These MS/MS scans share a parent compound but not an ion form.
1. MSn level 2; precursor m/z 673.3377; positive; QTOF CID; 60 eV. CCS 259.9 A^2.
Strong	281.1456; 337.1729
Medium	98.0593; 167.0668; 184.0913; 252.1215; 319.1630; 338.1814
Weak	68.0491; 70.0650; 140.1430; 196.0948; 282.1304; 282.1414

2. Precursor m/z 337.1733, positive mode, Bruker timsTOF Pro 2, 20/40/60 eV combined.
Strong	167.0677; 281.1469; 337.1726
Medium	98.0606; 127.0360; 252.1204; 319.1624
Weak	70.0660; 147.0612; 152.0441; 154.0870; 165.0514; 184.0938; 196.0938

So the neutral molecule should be 336.1652 from 673.3377 as [2M+H]+, 336.1660 from 337.1733 as [M+H]+.
Give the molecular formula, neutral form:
C18H22F2N2O2
Fragment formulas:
from the [2M+H]+ precursor, 281.1456 C15H19F2N2O+; 184.0913 C10H12F2N+; 167.0668 C10H9F2+; 98.0593 C5H8NO+; 70.0650 C4H8N+
Structure, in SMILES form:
C(=O)(C1CCN(C(=O)CC)C1)N1CCCC1c1ccc(F)c(F)c1
